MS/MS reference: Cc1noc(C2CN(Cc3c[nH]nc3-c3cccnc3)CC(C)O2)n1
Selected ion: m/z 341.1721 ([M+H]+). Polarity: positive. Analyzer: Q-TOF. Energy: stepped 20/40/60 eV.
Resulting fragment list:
S [above 30% of base peak]: 158.0722,341.1729
M [5-30%]: 103.0551,118.0534,130.0658,131.0616,184.1089
W [below 5%]: 77.0393
Ion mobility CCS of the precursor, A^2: 174.1
